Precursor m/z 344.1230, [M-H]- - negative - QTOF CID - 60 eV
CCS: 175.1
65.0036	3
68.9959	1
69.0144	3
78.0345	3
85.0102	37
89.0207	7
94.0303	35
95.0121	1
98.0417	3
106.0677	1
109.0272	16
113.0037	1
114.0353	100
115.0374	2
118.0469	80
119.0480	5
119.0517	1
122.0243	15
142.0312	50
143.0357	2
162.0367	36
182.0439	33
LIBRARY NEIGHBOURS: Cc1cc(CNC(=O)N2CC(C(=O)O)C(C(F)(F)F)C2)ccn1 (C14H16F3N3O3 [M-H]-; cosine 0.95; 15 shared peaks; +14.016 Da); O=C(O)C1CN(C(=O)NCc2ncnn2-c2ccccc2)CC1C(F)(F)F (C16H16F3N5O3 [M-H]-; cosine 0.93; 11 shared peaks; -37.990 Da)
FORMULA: C15H18F3N3O3
SMILES: Cc1cc(C)c(CNC(=O)N2CC(C(=O)O)C(C(F)(F)F)C2)cn1
